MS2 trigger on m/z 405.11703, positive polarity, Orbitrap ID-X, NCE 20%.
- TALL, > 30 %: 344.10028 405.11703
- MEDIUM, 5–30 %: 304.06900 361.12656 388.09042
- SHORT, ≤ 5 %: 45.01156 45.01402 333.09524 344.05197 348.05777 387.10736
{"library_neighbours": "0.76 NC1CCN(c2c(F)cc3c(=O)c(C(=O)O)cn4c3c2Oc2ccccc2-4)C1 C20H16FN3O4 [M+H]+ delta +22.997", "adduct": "[M+H]+", "neutral_mass": "404.1096", "formula": "C19H15F3N4O3", "rdbe": "13", "class": "Diazanaphthalenes / Naphthyridines", "name": "Tosufloxacin", "smiles": "NC1CCN(c2nc3c(cc2F)c(=O)c(C(=O)O)cn3-c2ccc(F)cc2F)C1"}
